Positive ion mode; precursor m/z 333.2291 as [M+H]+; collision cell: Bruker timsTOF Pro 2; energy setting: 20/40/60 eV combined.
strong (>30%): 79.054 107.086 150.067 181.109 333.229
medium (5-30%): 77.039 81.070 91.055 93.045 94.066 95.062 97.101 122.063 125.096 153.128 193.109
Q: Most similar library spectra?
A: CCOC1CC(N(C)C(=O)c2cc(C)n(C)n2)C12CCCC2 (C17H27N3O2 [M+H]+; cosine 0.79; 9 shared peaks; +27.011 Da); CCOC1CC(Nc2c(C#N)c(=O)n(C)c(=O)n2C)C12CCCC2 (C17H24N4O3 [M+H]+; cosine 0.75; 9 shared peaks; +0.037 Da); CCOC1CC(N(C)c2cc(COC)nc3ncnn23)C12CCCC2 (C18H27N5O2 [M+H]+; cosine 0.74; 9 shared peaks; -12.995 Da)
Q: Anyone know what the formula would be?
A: C18H28N4O2
Q: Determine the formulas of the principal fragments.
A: 181.109 C8H13N4O+; 153.128 C10H17O+; 150.067 C7H8N3O+; 107.086 C8H11+; 79.054 C6H7+
Q: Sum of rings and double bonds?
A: 7
Q: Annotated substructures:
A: amide
Q: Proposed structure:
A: CCOC1CC(N(C)C(=O)c2ccc(N(C)C)nn2)C12CCCC2
